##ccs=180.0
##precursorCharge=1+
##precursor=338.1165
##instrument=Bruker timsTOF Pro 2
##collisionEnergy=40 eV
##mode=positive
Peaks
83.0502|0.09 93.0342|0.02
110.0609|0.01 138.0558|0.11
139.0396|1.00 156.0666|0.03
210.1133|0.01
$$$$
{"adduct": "[M+H]+", "formula": "C17H20ClNO4", "groups": "amide; alcohol; benzene ring; furan; aryl chloride", "smiles": "CCC(CNC(=O)c1oc(CO)cc1C)Oc1ccccc1Cl"}
